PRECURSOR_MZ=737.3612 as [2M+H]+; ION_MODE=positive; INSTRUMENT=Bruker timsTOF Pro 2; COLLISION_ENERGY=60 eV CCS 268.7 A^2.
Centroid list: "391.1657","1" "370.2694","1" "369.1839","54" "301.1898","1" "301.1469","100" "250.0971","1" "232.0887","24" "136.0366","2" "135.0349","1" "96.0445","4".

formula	C19H21FN6O
groups	amide; benzene ring; pyrrolidine; pyrazole; aryl fluoride
smiles	N1(C(=O)c2nc(CCC)n(-c3ccccc3F)n2)CCC(n2cccn2)C1
